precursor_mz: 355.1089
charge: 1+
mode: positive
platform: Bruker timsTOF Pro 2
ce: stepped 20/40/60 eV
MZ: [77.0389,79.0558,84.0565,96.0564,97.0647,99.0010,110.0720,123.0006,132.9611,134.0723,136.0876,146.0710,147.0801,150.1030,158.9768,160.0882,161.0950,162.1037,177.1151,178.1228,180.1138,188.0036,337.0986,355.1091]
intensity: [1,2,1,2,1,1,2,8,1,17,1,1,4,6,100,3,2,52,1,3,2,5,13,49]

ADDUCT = [M+H]+
FORMULA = C16H20Cl2N4O
GROUPS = alcohol, secondary amine, benzene ring, aryl chloride
SMILES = Cc1nnc(C2CC(O)C(CNCc3ccc(Cl)c(Cl)c3)C2)[nH]1
